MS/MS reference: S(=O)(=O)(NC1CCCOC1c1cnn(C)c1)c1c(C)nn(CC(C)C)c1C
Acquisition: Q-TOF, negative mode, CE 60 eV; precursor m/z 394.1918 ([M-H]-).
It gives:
SMALL PEAKS (up to 5%): 81.045; 81.048; 110.046; 158.016; 186.035 | MID-SIZE PEAKS (5 to 30%): 77.966; 78.974; 94.054; 95.062; 107.061; 215.086 | BIG PEAKS (over 30%): 151.124; 230.096
Ion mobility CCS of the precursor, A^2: 195.2
